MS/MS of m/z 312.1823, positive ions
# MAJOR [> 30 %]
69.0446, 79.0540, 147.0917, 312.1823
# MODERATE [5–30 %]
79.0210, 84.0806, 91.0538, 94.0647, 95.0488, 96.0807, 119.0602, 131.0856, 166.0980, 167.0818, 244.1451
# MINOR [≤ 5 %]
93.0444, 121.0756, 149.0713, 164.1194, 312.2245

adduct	[M+H-H2O]+
neutral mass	329.1852
formula	C17H23N5O2
fragments	147.0917 C9H11N2+, 96.0807 C6H10N+, 95.0488 C6H7O+, 79.0540 C6H7+, 69.0446 C3H5N2+
smiles	O=C(NC1CC(Cn2cccn2)CC1O)c1[nH]ncc1C1CCC1
instrument	Orbitrap ID-X
collision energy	merged NCE 20/30/60
